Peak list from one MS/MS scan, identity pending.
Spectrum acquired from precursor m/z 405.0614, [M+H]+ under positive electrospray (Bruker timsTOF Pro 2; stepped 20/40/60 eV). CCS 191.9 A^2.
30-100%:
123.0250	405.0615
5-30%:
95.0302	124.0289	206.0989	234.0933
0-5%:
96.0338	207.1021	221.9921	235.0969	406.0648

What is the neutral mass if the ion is [M+H]+? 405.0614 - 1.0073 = 404.0541 Da.
Elemental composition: C19H18BrFN2O2, +1.4 ppm, RDBE 11.
Assigned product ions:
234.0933 C13H13FNO2+, loss of C6H6BrN
206.0989 C12H13FNO+, loss of C7H6BrNO
123.0250 C7H4FO+, loss of C12H15BrN2O
95.0302 C6H4F+, loss of C13H15BrN2O2
Possible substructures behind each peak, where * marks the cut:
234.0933 *C(=O)C1CCN(C(=O)c2ccc(F)cc2)CC1
206.0989 *C1CCN(C(=O)c2ccc(F)cc2)CC1
123.0250 *C(=O)c1ccc(F)cc1
95.0302 *c1ccc(F)cc1
The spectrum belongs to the C19H18BrFN2O2 compound c1cc(F)ccc1C(=O)N1CCC(C(=O)Nc2ccc(Br)cc2)CC1.
